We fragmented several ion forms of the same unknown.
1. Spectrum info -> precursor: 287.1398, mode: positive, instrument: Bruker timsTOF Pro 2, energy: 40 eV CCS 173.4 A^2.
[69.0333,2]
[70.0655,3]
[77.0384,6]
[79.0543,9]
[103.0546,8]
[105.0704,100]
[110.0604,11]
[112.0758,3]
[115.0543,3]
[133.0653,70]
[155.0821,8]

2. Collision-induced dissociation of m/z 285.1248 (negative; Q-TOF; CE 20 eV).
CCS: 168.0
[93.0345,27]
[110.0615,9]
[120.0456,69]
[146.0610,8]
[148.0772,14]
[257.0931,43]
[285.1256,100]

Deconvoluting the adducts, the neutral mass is 286.1325 from 287.1398 as [M+H]+; 286.1321 from 285.1248 as [M-H]-.
{"formula": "C16H18N2O3", "fragments": "from the [M+H]+ precursor, 133.0653 C9H9O+, 110.0604 C6H8NO+, 105.0704 C8H9+, 103.0546 C8H7+, 79.0543 C6H7+", "smiles": "n1oc(C)c(CC(=O)NC2CCOc3ccccc32)c1C"}
